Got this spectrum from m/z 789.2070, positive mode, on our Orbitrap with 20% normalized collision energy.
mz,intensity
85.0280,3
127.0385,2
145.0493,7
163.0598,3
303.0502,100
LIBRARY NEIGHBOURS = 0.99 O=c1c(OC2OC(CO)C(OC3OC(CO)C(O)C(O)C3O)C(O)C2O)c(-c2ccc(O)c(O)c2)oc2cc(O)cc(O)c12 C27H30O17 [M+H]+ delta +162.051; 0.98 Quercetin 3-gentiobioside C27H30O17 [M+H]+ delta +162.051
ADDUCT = [M+H]+
FORMULA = C33H40O22
RDBE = 14
CLASS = Phenylpropanoids and polyketides > Flavonoids > Flavonoid glycosides
SMILES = O=c1c(OC2OC(CO)C(O)C(O)C2OC2OC(CO)C(O)C(O)C2OC2OC(CO)C(O)C(O)C2O)c(-c2ccc(O)c(O)c2)oc2cc(O)cc(O)c12
